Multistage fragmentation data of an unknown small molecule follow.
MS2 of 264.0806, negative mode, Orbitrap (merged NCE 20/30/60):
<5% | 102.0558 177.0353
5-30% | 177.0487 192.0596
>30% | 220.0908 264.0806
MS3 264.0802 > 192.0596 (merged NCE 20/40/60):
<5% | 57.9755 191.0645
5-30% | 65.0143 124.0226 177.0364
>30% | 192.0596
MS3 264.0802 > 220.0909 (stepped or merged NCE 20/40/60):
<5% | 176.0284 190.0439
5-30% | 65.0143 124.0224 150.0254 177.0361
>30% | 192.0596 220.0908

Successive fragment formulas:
C12H14N3O2S- -(C3H4O2)-> C9H10N3S-
C12H14N3O2S- -(CO2)-> C11H14N3S-
Ion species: [M-H]-
Assigned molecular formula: C12H15N3O2S
SMILES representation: Cc1nc(NC(C)C(=O)O)c2c(C)c(C)sc2n1
